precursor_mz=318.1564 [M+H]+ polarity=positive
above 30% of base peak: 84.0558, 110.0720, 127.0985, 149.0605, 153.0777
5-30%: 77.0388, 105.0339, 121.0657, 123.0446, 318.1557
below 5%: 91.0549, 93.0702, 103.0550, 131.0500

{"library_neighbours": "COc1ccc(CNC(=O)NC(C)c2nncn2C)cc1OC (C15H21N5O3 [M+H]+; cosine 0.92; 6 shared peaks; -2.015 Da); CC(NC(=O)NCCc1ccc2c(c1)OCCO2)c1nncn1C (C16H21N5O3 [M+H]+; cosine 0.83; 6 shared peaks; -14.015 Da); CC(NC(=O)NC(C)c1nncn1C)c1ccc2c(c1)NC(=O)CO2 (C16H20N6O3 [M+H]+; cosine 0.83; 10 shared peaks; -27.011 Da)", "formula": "C15H19N5O3", "fragments": "149.0605 C9H9O2+, 127.0985 C5H11N4+, 84.0558 C3H6N3+", "groups": "urea; benzene ring", "smiles": "CC(NC(=O)NCc1ccc2c(c1)OCCO2)c1nncn1C", "instrument": "Bruker timsTOF Pro 2", "collision_energy": "stepped 20/40/60 eV", "ccs": "172.4"}
